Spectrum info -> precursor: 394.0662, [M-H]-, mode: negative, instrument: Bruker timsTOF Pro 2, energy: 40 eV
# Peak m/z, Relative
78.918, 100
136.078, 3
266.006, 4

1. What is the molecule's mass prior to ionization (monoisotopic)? 395.0732
2. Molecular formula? C18H22BrNO4
3. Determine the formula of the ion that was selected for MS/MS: C18H21BrNO4-
4. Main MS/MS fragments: 78.918 Br-
5. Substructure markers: 78.918 = bromide
6. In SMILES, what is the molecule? CC(CC(=O)O)CC(=O)N1CC2(CCOCC2)c2ccc(Br)cc21
7. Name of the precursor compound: 5-{6-bromo-1,2-dihydrospiro[indole-3,4'-oxan]-1-yl}-3-methyl-5-oxopentanoic acid
